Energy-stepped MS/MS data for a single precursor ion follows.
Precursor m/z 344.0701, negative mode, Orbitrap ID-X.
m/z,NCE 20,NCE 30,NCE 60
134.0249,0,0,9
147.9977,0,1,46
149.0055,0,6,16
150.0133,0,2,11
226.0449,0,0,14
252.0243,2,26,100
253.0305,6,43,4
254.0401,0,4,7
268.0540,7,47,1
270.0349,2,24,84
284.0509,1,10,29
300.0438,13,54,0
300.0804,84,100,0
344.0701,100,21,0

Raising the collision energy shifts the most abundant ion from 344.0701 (C16H14N3O4S-) to 252.0243 (C13H6N3OS-).
{"adduct": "[M-H]-", "fragments": "300.0804 C15H14N3O2S-, 300.0438 C14H10N3O3S-, 284.0509 C14H10N3O2S-, 270.0349 C13H8N3O2S-, 268.0540 C14H10N3OS-, 252.0243 C13H6N3OS-, 150.0133 C6H4N3S-, 149.0055 C6H3N3S-", "formula": "C16H15N3O4S", "smiles": "COc1ccc(CNc2ncnc3c(C(=O)O)csc23)c(OC)c1"}
